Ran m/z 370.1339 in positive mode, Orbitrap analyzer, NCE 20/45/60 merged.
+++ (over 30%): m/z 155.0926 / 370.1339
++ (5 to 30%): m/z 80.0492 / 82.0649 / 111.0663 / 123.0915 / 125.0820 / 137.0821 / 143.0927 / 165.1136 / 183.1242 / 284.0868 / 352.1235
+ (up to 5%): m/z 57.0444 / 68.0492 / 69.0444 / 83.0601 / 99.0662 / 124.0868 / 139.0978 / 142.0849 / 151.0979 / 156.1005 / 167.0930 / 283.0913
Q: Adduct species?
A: [M+H]+
Q: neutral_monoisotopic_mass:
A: 369.1271
Q: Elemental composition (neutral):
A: C15H20FN5O3S
Q: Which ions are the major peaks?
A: 155.0926 C6H11N4O+; 143.0927 C5H11N4O+; 137.0821 C6H9N4+
Q: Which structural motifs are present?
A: alcohol, sulfonamide, benzene ring, piperazine, aryl fluoride
Q: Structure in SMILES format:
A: n1nc(N2CCN(S(=O)(=O)c3ccc(F)cc3)CC2)n(C)c1C(C)O
